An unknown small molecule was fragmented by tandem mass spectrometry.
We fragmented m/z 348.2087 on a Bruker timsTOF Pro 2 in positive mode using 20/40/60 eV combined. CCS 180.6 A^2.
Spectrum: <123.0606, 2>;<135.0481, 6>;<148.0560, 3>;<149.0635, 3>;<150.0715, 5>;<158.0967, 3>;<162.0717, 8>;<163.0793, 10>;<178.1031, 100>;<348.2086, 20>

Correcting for [M+H]+, the parent compound comes out at 348.2087 - 1.0073 = 347.2014 Da.
How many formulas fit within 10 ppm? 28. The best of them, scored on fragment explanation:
C12H26FN9S -0.5 ppm, 90%
C19H26FN3O2 +1.5 ppm, 100%
C17H25F4N3 +8.5 ppm, 90%
C14H24F3N7 -8.9 ppm, 90%
C15H22FN9 +9.2 ppm, 100%
Peak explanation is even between C19H26FN3O2 and C15H22FN9. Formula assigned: C19H26FN3O2 (+1.5 ppm, RDBE 8).
Formulas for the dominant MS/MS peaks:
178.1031 C11H13FN+, loss of C8H14N2O2
163.0793 C10H10FN+, loss of C9H17N2O2
162.0717 C10H9FN+, loss of C9H18N2O2
150.0715 C9H9FN+, loss of C10H18N2O2
135.0481 C8H6FN+, loss of C11H21N2O2
Which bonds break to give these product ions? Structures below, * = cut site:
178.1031 *CN1CCCc2c(C)ccc(F)c21
163.0793 *N1CCCc2c(C)ccc(F)c21
162.0717 *N1CCCc2c(C)ccc(F)c21
150.0715 *c1ccc(F)c2c1CCCN2*
Identified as N-{1-[2-(8-fluoro-5-methyl-1,2,3,4-tetrahydroquinolin-1-yl)acetyl]piperidin-3-yl}acetamide (C19H26FN3O2); SMILES: CC(=O)NC1CCCN(C(=O)CN2CCCc3c(C)ccc(F)c32)C1
